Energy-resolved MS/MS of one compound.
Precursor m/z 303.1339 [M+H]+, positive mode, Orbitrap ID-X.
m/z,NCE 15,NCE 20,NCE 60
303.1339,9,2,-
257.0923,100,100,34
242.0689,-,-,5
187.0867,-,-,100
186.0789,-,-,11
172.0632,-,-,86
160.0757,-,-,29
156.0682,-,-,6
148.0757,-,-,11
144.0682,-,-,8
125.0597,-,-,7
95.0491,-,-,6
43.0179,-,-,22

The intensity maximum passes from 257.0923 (C14H13N2O3+) at low energy to 187.0867 (C11H11N2O+) at high energy.
Fragments	257.0923 C14H13N2O3+, 187.0867 C11H11N2O+, 186.0789 C11H10N2O+, 43.0179 C2H3O+
Formula	C16H18N2O4
Smiles	CCOC(=O)c1nn(-c2cccc(OC)c2)c(C)c1C(C)=O
